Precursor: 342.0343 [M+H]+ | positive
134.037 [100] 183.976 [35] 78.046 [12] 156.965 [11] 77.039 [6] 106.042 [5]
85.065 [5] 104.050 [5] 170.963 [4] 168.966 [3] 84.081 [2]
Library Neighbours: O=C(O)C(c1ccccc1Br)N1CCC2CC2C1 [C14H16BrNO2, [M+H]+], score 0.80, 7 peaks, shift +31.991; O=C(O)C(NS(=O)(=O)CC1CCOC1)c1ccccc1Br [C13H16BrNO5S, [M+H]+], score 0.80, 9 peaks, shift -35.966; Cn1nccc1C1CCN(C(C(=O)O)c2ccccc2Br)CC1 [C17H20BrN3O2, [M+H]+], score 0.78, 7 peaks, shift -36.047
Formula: C14H16BrNO4
Fragments: 183.976 C7H7BrN+, 134.037 C8H6O2+, 78.046 C6H6+
Diagnostic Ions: 77.039 = phenyl
Smiles: O=C(NC(C(=O)O)c1ccccc1Br)C1CCOCC1
Instrument: Bruker timsTOF Pro 2
Collision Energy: 60 eV
Ccs: 165.9
